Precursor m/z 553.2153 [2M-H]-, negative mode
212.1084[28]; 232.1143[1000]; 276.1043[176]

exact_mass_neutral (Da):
277.1114
Assigned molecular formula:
C15H16FNO3
Elemental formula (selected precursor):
C30H31F2N2O6-
Label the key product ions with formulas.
276.1043 C15H15FNO3-; 232.1143 C14H15FNO-
Functional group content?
carboxylic acid, amide, benzene ring, aryl fluoride
In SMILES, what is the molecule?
O=C(O)Cc1ccc(NC(=O)C2CC=CCC2)cc1F
Structure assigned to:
2-[4-(cyclohex-3-ene-1-amido)-2-fluorophenyl]acetic acid
MS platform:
Bruker timsTOF Pro 2
Energy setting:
stepped 20/40/60 eV
CCS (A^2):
231.0
